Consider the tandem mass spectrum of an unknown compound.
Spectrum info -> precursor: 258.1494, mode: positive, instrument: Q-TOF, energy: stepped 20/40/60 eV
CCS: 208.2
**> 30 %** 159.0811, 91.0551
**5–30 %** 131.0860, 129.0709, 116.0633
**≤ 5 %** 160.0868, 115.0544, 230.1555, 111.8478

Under [M+H-CH3OH]+, neutral M equals 258.1494 + 31.0189 = 289.1683 Da.
Searched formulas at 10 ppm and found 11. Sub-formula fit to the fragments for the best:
C17H23NO3 +1.9 ppm, 97%
C7H21F2N7O3 +3.3 ppm, 92%
C10H20FN7O2 +7.2 ppm, 96%
Coverage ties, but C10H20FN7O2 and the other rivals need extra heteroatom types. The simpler C17H23NO3 is right (+1.9 ppm; RDBE 7).
Fragment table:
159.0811 C11H11O+, loss of C5H9NO
131.0860 C10H11+, loss of C6H9NO2
129.0709 C10H9+, loss of C6H11NO2
116.0633 C9H8+, loss of C7H12NO2
91.0551 C7H7+, loss of C9H13NO2; benzyl/tropylium
Which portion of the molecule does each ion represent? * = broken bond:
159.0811 *C(=O)c1ccc2c(c1)CCCC2
131.0860 *c1ccc2c(c1)CCCC2
129.0709 *c1ccc2c(c1)CCCC2
Record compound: methyl 3-methyl-2-[(5,6,7,8-tetrahydronaphthalen-2-yl)formamido]butanoate [C17H23NO3] COC(=O)C(NC(=O)c1ccc2c(c1)CCCC2)C(C)C
